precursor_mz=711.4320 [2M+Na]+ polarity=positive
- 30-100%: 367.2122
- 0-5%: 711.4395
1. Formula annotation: C19H28N4O2
2. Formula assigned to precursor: C38H56N8NaO4+
3. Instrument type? Bruker timsTOF Pro 2
4. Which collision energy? 20 eV
5. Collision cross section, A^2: 261.0
